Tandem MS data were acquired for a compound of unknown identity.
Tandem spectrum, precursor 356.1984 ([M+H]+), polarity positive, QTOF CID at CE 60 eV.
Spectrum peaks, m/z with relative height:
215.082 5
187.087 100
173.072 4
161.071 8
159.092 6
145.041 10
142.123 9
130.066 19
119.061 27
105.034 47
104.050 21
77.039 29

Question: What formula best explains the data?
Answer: C20H25N3O3
Question: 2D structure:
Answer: c1ccccc1-c1nnc(CCCC(=O)N2CCOC3CCCCC32)o1
